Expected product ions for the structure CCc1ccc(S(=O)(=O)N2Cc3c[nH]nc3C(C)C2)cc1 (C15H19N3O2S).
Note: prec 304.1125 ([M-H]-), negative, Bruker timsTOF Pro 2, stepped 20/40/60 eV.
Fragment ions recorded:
strong (>30%): 304.1127 107.0616
medium (5-30%): 169.0331 184.0440
